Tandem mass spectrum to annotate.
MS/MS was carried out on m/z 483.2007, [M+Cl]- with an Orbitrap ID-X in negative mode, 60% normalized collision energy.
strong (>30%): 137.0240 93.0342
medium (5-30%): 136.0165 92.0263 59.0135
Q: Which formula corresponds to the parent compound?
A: C21H36O10
Q: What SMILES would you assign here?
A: CC(C)=CCCC(C)=CCOC1OC(COC2OCC(O)(CO)C2O)C(O)C(O)C1O
Q: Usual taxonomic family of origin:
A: Hypoxidaceae
